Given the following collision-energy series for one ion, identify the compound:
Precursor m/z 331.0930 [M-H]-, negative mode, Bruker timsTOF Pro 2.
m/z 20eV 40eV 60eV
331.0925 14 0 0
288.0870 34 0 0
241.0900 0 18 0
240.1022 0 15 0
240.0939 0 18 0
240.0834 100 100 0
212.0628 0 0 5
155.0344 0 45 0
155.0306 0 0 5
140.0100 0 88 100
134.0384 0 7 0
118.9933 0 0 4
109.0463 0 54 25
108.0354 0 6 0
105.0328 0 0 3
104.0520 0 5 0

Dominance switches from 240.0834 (C15H11FNO-) to 140.0100 (C7H5FS-) across the collision energy range.
Question: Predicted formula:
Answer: C17H17FN2O2S
Question: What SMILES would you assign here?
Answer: CSCc1cc(C(=O)NC(C(N)=O)c2ccccc2)ccc1F
